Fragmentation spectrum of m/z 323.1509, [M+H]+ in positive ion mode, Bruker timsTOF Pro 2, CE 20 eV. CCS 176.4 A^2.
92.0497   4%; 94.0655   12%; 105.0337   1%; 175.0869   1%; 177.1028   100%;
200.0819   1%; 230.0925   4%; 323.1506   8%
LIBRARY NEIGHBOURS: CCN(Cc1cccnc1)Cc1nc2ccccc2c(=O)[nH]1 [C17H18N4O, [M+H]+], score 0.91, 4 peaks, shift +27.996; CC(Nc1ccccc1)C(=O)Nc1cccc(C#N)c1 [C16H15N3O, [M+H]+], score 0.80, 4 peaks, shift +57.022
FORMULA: C18H18N4O2
GROUPS: tertiary amine; benzene ring; pyridine; morpholine
SMILES: c1ncccc1CN1CCOCC1c1noc(-c2ccccc2)n1
